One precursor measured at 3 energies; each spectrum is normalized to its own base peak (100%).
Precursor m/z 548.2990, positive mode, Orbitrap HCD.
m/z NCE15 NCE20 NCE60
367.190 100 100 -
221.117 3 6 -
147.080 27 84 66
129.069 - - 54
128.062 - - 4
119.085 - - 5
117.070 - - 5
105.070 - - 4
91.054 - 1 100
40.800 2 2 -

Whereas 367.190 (C23H27O4+) is the most intense fragment under gentle conditions, 91.054 (C7H7+) prevails under harsh ones.
Adduct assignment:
[M+NH4]+
Which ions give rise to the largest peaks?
367.190 C23H27O4+; 147.080 C10H11O+; 129.069 C10H9+; 91.054 C7H7+
Based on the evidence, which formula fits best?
C33H38O6
Superclass/class:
Triradylcglycerols
Q: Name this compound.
Glycerol phenylbutyrate
Write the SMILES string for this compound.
O=C(CCCc1ccccc1)OCC(COC(=O)CCCc1ccccc1)OC(=O)CCCc1ccccc1
